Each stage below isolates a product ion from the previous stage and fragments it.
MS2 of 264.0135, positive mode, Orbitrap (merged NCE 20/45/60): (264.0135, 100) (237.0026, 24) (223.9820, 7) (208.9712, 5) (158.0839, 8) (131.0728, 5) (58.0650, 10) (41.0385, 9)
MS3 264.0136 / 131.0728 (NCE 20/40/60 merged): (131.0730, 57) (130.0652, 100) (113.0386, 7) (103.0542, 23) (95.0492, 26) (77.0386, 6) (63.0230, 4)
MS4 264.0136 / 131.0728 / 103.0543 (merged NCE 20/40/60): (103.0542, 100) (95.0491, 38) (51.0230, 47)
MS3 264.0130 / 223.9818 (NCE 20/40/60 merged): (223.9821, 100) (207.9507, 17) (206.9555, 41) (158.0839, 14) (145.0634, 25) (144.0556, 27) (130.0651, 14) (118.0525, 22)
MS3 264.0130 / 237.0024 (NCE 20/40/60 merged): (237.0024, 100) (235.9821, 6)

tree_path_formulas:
C11H11BrN3+, minus C3H4 gives C8H7BrN3+
C11H11BrN3+, minus CHN gives C10H10BrN2+
Adduct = [M+H]+
Formula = C11H10BrN3
Name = SMER28
Smiles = C=CCNc1ncnc2ccc(Br)cc12
